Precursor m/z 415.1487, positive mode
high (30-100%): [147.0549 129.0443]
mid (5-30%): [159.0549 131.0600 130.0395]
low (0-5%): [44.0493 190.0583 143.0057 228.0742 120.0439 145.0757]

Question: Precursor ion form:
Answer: [M+H]+
Question: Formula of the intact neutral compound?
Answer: C20H17F3N6O
Question: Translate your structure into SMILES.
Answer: O=C(c1cnc2ccccc2n1)N1CC2CN(c3nccc(C(F)(F)F)n3)CC2C1
Question: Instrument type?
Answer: Orbitrap ID-X
Question: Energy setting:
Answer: NCE 60%
